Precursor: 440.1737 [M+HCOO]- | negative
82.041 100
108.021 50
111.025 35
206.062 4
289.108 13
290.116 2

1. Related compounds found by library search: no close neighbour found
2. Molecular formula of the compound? C21H22FN5O2
3. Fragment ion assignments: 111.025 C6H4FO-, 108.021 C4H2N3O-, 82.041 C3H4N3-
4. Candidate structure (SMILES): O=C(Nc1ccn(CCc2ccncc2)n1)NC1CCCOc2cc(F)ccc21
5. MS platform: Bruker timsTOF Pro 2
6. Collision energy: 40 eV
7. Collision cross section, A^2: 213.0
